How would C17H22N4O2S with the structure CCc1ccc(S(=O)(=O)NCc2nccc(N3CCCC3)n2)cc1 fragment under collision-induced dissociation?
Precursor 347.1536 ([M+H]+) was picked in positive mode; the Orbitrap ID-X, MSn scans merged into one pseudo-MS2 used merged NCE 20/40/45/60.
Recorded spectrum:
150.1025 100 C8H12N3+
177.1134 68 C9H13N4+
178.1212 46 C9H14N4+
149.0821 42 C7H9N4+
347.1530 26 C17H23N4O2S+
108.0555 23 C5H6N3+
150.0901 20 C7H10N4+
161.0947 17 C9H11N3+
95.0478 15 C4H5N3+
122.0712 14 C6H8N3+
95.0603 13 C5H7N2+
81.0446 12 C4H5N2+
69.0446 9
54.0338 9 C3H4N+
120.0556 9 C6H6N3+
65.0260 8
68.0368 7
93.0572 7
122.0586 6 C5H6N4+
52.0181 5
